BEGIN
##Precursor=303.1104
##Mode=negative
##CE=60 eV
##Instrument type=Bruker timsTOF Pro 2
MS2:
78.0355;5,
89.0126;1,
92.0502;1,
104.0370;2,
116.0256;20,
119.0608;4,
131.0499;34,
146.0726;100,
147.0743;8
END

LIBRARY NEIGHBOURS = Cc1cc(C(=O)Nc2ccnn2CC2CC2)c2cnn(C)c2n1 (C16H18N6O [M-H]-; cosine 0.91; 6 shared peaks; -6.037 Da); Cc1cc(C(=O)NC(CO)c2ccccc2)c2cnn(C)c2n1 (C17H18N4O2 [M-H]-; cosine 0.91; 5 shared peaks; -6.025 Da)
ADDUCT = [M-H]-
FORMULA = C14H16N4O4
FRAGMENTS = 146.0726 C8H8N3-
SMILES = O1CCN(C(=O)c2cc(C)nc3c2cnn3C)C(C(=O)O)C1
NAME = 4-{1,6-dimethyl-1H-pyrazolo[3,4-b]pyridine-4-carbonyl}morpholine-3-carboxylic acid
